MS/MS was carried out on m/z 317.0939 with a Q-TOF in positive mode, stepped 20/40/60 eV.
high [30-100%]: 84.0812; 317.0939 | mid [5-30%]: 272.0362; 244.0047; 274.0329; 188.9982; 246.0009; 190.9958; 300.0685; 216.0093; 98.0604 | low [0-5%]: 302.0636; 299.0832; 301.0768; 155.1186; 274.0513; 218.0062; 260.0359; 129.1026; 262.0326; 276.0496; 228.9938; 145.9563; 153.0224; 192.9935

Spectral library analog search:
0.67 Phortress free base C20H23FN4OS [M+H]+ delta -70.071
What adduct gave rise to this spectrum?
[M+H]+
Neutral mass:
316.0858
Candidate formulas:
C13H14F2N2O5 (-1.4 ppm), C10H21ClN2O5S (+2.1 ppm), C13H18Cl2N4O (+2.7 ppm); 69 CHNOPSFCl formulas within 10 ppm
So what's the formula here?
C13H18Cl2N4O
Which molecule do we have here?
N-{2-[(3,5-dichloropyridin-2-yl)amino]ethyl}-1-ethylazetidine-2-carboxamide
Putative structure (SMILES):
CCN1CCC1C(=O)NCCNc1ncc(Cl)cc1Cl
